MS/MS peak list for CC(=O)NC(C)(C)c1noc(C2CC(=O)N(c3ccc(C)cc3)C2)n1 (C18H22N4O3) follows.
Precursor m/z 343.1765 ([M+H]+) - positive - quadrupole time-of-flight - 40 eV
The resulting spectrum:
[118.065,8] <C8H8N+>
[120.081,65] <C8H10N+>
[131.073,5] <C9H9N+>
[132.045,14] <C8H6NO+>
[137.071,4] <C7H9N2O+>
[146.060,16] <C9H8NO+>
[146.097,16] <C10H12N+>
[156.081,4] <C11H10N+>
[172.076,7] <C11H10NO+>
[174.092,100] <C11H12NO+>
[202.086,5]
[284.140,10] <C16H18N3O2+>
